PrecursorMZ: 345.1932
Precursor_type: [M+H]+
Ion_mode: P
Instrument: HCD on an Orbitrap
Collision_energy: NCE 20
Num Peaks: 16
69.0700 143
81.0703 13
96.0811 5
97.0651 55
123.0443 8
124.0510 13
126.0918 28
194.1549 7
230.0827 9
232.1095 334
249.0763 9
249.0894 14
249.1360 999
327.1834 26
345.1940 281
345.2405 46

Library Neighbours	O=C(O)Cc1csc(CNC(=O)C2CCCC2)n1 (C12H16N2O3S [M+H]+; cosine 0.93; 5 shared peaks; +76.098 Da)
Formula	C18H24N4O3
Smiles	Cc1nc(-c2noc(C3CCC(NC(=O)C4CCCC4)CC3)n2)co1
